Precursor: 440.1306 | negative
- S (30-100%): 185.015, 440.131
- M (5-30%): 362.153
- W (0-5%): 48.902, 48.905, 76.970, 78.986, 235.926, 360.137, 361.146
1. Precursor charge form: [M-H]-
2. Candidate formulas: C19H27N3O5S2 (-3.0 ppm), C15H23F4N7S2 (-3.1 ppm), C17H22Cl2FN9 (+4.4 ppm); 113 CHNOPSFCl formulas within 5 ppm
3. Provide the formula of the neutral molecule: C19H27N3O5S2
4. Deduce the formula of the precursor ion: C19H26N3O5S2-
5. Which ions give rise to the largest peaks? 362.153 C18H24N3O3S-, 185.015 C7H7NO3S-
6. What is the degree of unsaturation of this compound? 8
7. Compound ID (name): Dofetilide
8. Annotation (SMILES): CN(CCOc1ccc(NS(C)(=O)=O)cc1)CCc1ccc(NS(C)(=O)=O)cc1
9. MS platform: Orbitrap ID-X
10. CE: NCE 20%
